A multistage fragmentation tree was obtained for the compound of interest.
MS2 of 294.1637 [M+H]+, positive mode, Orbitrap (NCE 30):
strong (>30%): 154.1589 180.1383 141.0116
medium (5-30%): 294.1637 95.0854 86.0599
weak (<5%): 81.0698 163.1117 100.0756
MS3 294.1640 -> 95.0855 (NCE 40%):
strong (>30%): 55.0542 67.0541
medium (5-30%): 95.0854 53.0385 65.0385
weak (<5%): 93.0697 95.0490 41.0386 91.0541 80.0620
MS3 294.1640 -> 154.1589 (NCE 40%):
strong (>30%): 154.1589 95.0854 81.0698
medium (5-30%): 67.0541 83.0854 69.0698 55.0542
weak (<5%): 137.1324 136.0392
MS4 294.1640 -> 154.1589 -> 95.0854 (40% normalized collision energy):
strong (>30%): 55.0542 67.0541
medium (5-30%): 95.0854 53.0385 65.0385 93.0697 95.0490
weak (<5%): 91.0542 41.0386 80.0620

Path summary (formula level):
C15H24N3OS+ -(C8H13N3OS)-> C7H11+
C15H24N3OS+ -(C5H4N2OS)-> C10H20N+ -(C3H9N)-> C7H11+
Elemental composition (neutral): C15H23N3OS. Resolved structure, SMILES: Cc1csc(NC(=O)N2CCCC3(CCCCC3)C2)n1.
